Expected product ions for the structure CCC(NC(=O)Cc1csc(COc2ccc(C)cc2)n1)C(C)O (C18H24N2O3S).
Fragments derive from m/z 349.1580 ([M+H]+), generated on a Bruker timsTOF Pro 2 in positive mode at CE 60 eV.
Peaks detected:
High (over 30%): m/z 110.0070 [C5H4NS+]; 111.0147 [C5H5NS+]
Mid (5 to 30%): m/z 86.0974 [C5H12N+]; 91.0552 [C7H7+]; 121.0655 [C8H9O+]; 138.0256 [C6H6N2S+]; 139.0092 [C6H5NOS+]
